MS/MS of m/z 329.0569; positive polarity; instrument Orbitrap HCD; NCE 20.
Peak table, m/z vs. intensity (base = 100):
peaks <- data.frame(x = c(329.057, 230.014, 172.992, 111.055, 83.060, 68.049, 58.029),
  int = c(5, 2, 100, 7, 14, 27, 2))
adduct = [M+H]+
formula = C13H14Cl2N4O2
precursor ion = C13H15Cl2N4O2+
smiles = CC(NC(=O)Cn1cc(CO)nn1)c1ccc(Cl)cc1Cl
